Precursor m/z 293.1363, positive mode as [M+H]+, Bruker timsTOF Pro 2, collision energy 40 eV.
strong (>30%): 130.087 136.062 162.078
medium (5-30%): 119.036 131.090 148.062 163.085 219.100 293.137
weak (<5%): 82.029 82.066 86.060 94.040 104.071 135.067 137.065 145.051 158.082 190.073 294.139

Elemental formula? C12H16N6O3
Enter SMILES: CC(C(=O)N1CC(O)(CO)C1)n1cnc2c(N)ncnc21
